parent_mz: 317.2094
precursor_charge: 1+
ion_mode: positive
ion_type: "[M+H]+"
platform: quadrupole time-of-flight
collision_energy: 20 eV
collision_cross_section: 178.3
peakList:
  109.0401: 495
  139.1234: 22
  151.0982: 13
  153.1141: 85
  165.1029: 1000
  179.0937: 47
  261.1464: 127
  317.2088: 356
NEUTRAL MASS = 316.2012
CANDIDATE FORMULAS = C16H24N6O (+3.0 ppm), C18H30F2S (-4.8 ppm), C11H24F4N6 (+7.2 ppm); 17 CHNOPSFCl formulas within 10 ppm
FORMULA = C16H24N6O
PRECURSOR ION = C16H25N6O+
RDBE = 8
SMILES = Cc1c(C(=O)N2CCCCC2c2nc[nH]n2)cnn1C(C)(C)C
